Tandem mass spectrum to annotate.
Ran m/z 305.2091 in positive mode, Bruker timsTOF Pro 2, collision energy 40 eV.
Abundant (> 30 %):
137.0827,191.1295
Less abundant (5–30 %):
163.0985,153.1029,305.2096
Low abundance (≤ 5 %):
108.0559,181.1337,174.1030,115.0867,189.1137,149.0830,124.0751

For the [M+H]+ case the neutral comes to 305.2091 - 1.0073 = 304.2018 Da.
There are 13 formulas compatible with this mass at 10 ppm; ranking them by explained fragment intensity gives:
C15H24N6O +2.2 ppm, 100%
C14H28N2O5 +6.6 ppm, 77%
C12H25FN6O2 -1.6 ppm, 21%
Selected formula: C15H24N6O (error +2.2 ppm, RDBE 7).
Main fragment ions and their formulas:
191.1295 C10H15N4+, loss of C5H10N2O
181.1337 C10H17N2O+, loss of C5H8N4
163.0985 C8H11N4+, loss of C7H14N2O
153.1029 C8H13N2O+, loss of C7H12N4
137.0827 C6H9N4+, loss of C9H16N2O
108.0559 C5H6N3+, loss of C10H19N3O
Fragment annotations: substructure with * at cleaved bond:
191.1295 *C1CCN(c2cc(C)nc(N)n2)CC1
181.1337 *CCC(CC*)N1CCN(CC)C1=O
108.0559 *c1cc(C)nc(N)n1
Result: 1-[1-(2-amino-6-methylpyrimidin-4-yl)piperidin-4-yl]-3-ethylimidazolidin-2-one | C15H24N6O | CCN1CCN(C2CCN(c3cc(C)nc(N)n3)CC2)C1=O
